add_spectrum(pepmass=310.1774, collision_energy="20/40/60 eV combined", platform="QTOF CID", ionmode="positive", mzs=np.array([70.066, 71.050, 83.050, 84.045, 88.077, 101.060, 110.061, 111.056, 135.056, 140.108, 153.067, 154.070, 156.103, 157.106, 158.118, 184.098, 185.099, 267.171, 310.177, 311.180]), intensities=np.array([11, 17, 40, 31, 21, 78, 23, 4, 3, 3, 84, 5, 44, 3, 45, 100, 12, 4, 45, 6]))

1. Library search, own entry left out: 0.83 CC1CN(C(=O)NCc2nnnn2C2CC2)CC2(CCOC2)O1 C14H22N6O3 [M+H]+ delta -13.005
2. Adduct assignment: [M+H]+
3. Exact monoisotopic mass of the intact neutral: 309.1689
4. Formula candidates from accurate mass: C14H28ClNO4 (-1.8 ppm), C13H28FN3S2 (-2.4 ppm), C15H23N3O4 (+4.1 ppm), C16H24FN3S (+8.5 ppm); 22 CHNOPSFCl formulas within 10 ppm
5. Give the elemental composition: C15H23N3O4
6. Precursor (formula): C15H24N3O4+
7. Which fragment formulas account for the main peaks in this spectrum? 184.098 C9H14NO3+, 158.118 C8H16NO2+, 156.103 C8H14NO2+, 153.067 C7H9N2O2+, 110.061 C6H8NO+, 101.060 C5H9O2+, 84.045 C4H6NO+, 83.050 C5H7O+
8. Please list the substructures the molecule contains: urea, morpholine
9. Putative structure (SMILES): CCc1noc(C)c1NC(=O)N1CC(C)OC2(CCOC2)C1
10. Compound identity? N-(3-ethyl-5-methyl-1,2-oxazol-4-yl)-7-methyl-2,6-dioxa-9-azaspiro[4.5]decane-9-carboxamide
